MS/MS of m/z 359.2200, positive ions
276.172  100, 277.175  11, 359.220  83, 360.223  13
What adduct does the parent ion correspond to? [M+H]+. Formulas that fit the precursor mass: C15H27FN6O3 (-0.4 ppm), C17H30F4O3 (-1.1 ppm), C20H29F3O2 (+2.1 ppm), C18H26N6O2 (+2.8 ppm), C13H32FN4O4P (-5.0 ppm); 40 CHNOPSFCl formulas within 10 ppm. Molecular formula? C18H26N6O2. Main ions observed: 276.172 C15H22N3O2+. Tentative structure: COC1CC(Cn2ccc(N)n2)N(C(=O)c2ccn(C3CCCC3)n2)C1. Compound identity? 1-{[(2S,4R)-1-(1-cyclopentyl-1H-pyrazole-3-carbonyl)-4-methoxypyrrolidin-2-yl]methyl}-1H-pyrazol-3-amine. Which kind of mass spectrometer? Bruker timsTOF Pro 2. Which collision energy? 20 eV. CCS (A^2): 191.6.
